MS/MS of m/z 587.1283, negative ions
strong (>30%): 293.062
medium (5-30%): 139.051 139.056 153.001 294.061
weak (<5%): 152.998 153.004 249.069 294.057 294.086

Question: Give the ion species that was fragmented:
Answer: [2M-H]-
Question: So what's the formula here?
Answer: C13H14N2O4S
Question: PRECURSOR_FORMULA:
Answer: C26H27N4O8S2-
Question: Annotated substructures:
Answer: carboxylic acid; amide; thiophene
Question: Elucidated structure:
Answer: Cc1noc(C)c1C(=O)NC(CC(=O)O)c1cccs1
Question: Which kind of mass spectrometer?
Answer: Bruker timsTOF Pro 2
Question: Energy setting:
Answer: 40 eV
Question: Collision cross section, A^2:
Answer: 223.8
